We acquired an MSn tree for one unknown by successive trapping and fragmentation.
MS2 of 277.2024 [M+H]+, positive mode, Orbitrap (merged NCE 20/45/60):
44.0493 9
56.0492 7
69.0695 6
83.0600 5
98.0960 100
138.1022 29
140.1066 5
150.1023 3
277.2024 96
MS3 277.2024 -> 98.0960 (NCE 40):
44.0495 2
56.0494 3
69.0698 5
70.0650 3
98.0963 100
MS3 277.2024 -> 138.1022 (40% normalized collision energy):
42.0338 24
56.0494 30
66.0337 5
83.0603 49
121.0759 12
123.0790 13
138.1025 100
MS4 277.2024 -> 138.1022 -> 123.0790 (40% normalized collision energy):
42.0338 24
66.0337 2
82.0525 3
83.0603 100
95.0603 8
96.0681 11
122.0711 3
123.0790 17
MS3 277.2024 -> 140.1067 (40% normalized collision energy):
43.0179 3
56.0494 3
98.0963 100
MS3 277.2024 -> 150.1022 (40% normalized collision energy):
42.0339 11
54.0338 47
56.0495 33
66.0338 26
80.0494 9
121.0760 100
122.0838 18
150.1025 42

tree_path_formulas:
C15H25N4O+ -(C9H13N3O)-> C6H12N+
C15H25N4O+ -(C8H13NO)-> C7H12N3+ -(CH3)-> C6H9N3+
C15H25N4O+ -(C7H11N3)-> C8H14NO+
C15H25N4O+ -(C7H13NO)-> C8H12N3+
What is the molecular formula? C15H24N4O
Structure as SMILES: CCc1nc(C)cc(NCC2CCN(C(C)=O)CC2)n1
Structure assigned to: 1-(4-{[(2-ethyl-6-methylpyrimidin-4-yl)amino]methyl}piperidin-1-yl)ethan-1-one
